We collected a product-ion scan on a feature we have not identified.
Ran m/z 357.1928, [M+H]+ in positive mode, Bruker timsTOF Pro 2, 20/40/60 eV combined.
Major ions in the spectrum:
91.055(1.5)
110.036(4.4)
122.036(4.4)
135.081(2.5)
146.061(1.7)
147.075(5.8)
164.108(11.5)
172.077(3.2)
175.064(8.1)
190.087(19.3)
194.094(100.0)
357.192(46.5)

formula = C19H24N4O3
groups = methoxy; urea; benzene ring; pyrazole
smiles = COc1cccc2c1CCN(C(=O)Nc1ccnn1CC1CCOC1)C2
